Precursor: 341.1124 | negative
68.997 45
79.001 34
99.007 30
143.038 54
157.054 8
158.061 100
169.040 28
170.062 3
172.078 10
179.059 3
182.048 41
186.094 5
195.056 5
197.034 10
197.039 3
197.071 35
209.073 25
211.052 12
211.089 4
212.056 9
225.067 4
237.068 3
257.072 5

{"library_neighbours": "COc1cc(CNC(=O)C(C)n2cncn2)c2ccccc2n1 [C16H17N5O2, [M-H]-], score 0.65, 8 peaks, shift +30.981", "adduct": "[M-H]-", "formula": "C16H17F3N2O3", "fragments": "158.061 C10H8NO-, 143.038 C9H5NO-, 68.997 CF3-", "smiles": "COc1cc(CNC(=O)C(C)OCC(F)(F)F)c2ccccc2n1", "instrument": "Bruker timsTOF Pro 2", "collision_energy": "40 eV", "ccs": "179.4"}
